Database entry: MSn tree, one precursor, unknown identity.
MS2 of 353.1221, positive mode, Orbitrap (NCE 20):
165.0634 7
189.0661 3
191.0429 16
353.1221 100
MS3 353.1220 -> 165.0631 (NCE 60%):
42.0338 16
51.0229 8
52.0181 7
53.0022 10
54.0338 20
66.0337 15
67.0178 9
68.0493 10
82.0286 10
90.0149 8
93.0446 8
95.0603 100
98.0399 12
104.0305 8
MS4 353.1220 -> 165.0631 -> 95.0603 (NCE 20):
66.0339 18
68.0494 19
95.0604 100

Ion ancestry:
C16H16F3N4O2+ -(C10H8N2O2)-> C6H8F3N2+ -(CHF3)-> C5H7N2+
What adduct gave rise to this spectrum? [M+H]+. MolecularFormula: C16H15F3N4O2. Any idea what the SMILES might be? Cc1nn(CC(F)(F)F)cc1C(=O)Nc1ccc2c(c1)C(=O)NCC2.
